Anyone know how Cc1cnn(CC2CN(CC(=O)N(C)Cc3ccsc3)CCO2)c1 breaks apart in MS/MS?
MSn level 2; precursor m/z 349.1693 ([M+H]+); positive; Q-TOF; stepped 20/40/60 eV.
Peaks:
m/z | 349.1698 | 194.1298 | 112.0762 | 97.0110 | 139.0874 | 121.0766 | 95.0608 | 70.0655 | 151.0876
Height | 100 | 89 | 69 | 29 | 20 | 14 | 7 | 5 | 5
annotation | C17H25N4O2S+ | C10H16N3O+ | C6H10NO+ | C5H5S+ | C7H11N2O+ | C7H9N2+ | C5H7N2+ | C4H8N+ | C8H11N2O+
CCS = 182.2
